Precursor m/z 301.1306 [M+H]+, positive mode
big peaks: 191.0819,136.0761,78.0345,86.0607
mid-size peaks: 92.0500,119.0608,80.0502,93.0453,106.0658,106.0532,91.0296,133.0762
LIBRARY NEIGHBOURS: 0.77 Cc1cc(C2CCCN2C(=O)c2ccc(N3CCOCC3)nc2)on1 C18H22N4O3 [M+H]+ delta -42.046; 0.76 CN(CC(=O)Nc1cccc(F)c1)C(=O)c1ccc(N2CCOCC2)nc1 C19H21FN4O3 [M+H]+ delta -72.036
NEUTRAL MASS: 300.1222
FORMULA: C15H16N4O3
PRECURSOR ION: C15H17N4O3+
FRAGMENTS: 191.0819 C10H11N2O2+, 119.0608 C7H7N2+, 86.0607 C4H8NO+, 80.0502 C5H6N+, 78.0345 C5H4N+
NAME: N-(3-hydroxypyridin-2-yl)-6-(morpholin-4-yl)pyridine-3-carboxamide
SMILES: c1(NC(=O)c2ccc(N3CCOCC3)nc2)ncccc1O
INSTRUMENT: Bruker timsTOF Pro 2
COLLISION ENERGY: 60 eV
CCS: 174.7
